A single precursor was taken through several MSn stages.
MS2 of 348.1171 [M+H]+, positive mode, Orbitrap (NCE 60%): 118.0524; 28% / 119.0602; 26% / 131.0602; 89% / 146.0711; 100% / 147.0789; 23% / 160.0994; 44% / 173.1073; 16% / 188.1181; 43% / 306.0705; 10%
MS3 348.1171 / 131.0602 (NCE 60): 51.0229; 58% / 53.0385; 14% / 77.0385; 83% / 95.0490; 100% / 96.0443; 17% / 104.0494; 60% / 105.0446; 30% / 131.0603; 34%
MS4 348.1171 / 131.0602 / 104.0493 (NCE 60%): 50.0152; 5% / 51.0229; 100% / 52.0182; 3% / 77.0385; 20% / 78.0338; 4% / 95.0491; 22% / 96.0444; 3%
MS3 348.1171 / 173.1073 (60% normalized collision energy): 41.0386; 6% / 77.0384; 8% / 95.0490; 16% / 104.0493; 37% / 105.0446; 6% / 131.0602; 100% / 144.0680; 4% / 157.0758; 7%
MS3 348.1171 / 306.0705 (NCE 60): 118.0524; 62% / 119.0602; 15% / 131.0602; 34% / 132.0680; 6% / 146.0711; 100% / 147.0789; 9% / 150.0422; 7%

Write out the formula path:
C17H19FN3O2S+, minus C9H12FNO2S gives C8H7N2+, minus CHN gives C7H6N+
C17H19FN3O2S+, minus C6H6FNO2S gives C11H13N2+
C17H19FN3O2S+, minus C3H6 gives C14H13FN3O2S+
Identify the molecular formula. C17H18FN3O2S. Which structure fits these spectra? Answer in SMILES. CCCn1cnc2cc(CNS(=O)(=O)c3ccc(F)cc3)ccc21. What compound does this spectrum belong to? 4-FLUORO-N-[(1-PROPYL-1H-1,3-BENZODIAZOL-5-YL)METHYL]BENZENE-1-SULFONAMIDE.
